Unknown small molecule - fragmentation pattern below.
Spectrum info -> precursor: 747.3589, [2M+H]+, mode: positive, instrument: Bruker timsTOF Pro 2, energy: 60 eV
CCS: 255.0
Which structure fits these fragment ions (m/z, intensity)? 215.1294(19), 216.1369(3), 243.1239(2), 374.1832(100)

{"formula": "C18H23N5O4", "smiles": "Cc1cc(C)nc(-n2nc(C)c(CC(=O)N3CCOC(C(=O)O)C3)c2C)n1", "name": "4-{2-[1-(4,6-dimethylpyrimidin-2-yl)-3,5-dimethyl-1H-pyrazol-4-yl]acetyl}morpholine-2-carboxylic acid"}
